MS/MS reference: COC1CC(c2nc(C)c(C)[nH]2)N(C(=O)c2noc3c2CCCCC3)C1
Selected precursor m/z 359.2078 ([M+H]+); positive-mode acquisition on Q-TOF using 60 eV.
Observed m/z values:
BIG PEAKS (>30%):
147.092 [C9H11N2+] / 164.071 [C9H10NO2+]
MID-SIZE PEAKS (5-30%):
123.092 [C7H11N2+] / 190.098 [C10H12N3O+] / 132.069 [C8H8N2+] / 91.055 / 151.087 [C8H11N2O+] / 134.084 [C8H10N2+] / 135.092 [C8H11N2+] / 146.085 [C9H10N2+]
SMALL PEAKS (<5%):
131.061 [C8H7N2+] / 81.071 / 77.040 / 78.035 [C5H4N+] / 79.055 / 219.114 [C12H15N2O2+]
